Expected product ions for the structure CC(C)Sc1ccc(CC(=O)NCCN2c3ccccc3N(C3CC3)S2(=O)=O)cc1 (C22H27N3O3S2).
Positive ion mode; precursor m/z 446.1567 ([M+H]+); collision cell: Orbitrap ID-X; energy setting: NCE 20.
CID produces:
236.1104	999	C13H18NOS+
254.0958	847	C11H16N3O2S+
173.1073	805	C11H13N2+
82.0649	559
161.1071	296	C10H13N2+
354.1628	235	C20H24N3OS+
446.1568	166	C22H28N3O3S2+
147.0914	151	C9H11N2+
119.0603	121
382.1954	121	C22H28N3OS+
165.0732	105	C10H13S+
364.1837	60	C22H26N3S+
